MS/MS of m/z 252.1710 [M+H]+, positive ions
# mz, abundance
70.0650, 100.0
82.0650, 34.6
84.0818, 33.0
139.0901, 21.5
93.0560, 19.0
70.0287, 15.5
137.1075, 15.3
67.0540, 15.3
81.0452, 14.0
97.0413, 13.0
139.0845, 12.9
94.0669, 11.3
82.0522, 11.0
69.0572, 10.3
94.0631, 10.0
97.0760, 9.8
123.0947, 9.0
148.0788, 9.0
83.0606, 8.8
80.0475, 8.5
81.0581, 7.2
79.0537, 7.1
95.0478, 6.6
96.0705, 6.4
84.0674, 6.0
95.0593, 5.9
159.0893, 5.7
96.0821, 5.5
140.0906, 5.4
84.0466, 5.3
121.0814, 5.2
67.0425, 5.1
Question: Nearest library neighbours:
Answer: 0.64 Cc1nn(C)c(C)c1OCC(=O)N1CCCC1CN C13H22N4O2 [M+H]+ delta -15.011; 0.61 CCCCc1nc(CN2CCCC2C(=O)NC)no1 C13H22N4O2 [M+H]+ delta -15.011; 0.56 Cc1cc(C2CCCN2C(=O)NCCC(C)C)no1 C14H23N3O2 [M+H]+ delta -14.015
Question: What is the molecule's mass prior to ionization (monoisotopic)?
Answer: 251.1634
Question: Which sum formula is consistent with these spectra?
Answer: C13H21N3O2
Question: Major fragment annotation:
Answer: 137.1075 C8H13N2+, 93.0560 C6H7N+, 84.0818 C5H10N+, 82.0650 C5H8N+, 81.0452 C4H5N2+, 70.0650 C4H8N+, 70.0287 C3H4NO+, 67.0540 C5H7+
Question: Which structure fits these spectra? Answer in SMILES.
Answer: NC1(CC(=O)N2CCN(C3CC3)C(=O)C2)CCC1
Question: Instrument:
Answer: Bruker timsTOF Pro 2
Question: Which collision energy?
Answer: 60 eV
Question: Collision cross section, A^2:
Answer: 164.6
